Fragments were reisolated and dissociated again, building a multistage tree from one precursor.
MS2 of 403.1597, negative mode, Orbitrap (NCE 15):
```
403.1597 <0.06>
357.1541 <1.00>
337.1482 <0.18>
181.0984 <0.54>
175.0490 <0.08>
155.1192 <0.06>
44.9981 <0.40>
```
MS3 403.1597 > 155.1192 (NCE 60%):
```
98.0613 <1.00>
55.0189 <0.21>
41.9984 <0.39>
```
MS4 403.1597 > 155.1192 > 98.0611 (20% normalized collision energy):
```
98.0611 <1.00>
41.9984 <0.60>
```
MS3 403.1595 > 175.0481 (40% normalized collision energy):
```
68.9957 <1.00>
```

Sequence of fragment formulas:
C17H22F3N4O4- -(C9H7F3N2O3)-> C8H15N2O- -(C3H7N)-> C5H8NO-
C17H22F3N4O4- -(C10H16N2O4)-> C7H6F3N2-
Adduct: [M+HCOO]-
Formula: C16H21F3N4O2
Smiles: C(=O)(NCC)C1(CNC(=O)NCc2cnccc2C(F)(F)F)CCC1
Name: N-ethyl-1-{[({[4-(trifluoromethyl)pyridin-3-yl]methyl}carbamoyl)amino]methyl}cyclobutane-1-carboxamide
